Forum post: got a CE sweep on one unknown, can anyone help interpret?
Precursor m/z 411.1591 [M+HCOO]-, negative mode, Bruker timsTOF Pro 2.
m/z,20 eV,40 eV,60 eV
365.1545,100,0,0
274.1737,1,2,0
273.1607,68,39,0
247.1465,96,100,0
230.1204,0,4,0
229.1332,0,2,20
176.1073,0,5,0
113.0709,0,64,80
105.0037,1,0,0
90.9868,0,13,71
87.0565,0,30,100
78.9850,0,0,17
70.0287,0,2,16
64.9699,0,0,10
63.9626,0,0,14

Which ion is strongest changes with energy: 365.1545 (C18H25N2O4S-) at the low end, 87.0565 (C3H7N2O-) at the high end.
FORMULA: C18H26N2O4S
SMILES: Cc1ccc(CCC(=O)NC(C)C(=O)N2CCS(=O)(=O)CC2)c(C)c1
